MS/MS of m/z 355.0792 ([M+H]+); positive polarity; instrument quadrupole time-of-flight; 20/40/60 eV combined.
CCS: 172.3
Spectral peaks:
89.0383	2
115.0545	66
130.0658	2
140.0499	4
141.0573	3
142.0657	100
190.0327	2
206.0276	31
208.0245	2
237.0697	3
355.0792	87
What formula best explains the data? C15H18N2O4S2
What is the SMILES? Cc1cnc2c(S(=O)(=O)N(C)C3CCS(=O)(=O)C3)cccc2c1
Library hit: N-(1,1-dioxo-1lambda6-thiolan-3-yl)-N,3-dimethylquinoline-8-sulfonamide
